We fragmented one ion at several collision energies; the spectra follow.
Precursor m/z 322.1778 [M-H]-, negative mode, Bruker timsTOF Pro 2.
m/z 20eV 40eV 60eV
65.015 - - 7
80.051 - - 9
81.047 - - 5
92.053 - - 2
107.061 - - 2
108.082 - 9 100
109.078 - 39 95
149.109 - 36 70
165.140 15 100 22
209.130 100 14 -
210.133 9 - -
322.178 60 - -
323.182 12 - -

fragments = 165.140 C10H17N2-; 149.109 C9H13N2-; 109.078 C6H9N2-; 108.082 C7H10N-
formula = C16H25N3O4
smiles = C(=O)(O)C1COCCN1C(=O)c1cc(C(C)C)n(C(C)(C)C)n1
